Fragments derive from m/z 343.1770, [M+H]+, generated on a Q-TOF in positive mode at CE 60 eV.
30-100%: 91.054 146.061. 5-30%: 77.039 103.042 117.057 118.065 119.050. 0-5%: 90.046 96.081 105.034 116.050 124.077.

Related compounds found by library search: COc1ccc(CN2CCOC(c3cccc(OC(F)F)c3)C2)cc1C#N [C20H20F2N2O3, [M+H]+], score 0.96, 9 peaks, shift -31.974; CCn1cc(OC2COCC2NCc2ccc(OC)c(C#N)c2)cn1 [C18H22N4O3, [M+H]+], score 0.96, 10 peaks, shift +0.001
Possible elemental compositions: C18H22N4O3 (+1.6 ppm), C12H23N8O2P (+4.6 ppm), C13H22F4N4O2 (+5.4 ppm), C13H31ClN4S2 (+5.4 ppm), C11H19FN10O2 (+6.1 ppm); 49 CHNOPSFCl formulas within 10 ppm
What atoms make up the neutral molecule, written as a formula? C18H22N4O3
What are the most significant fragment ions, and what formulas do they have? 146.061 C9H8NO+; 119.050 C8H7O+; 118.065 C8H8N+; 117.057 C8H7N+; 91.054 C7H7+
Substructure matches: amide, lactam, methoxy, tertiary amine, nitrile, benzene ring
SMILES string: CNC(=O)C1CC(=O)N(C2CN(Cc3ccc(OC)c(C#N)c3)C2)C1
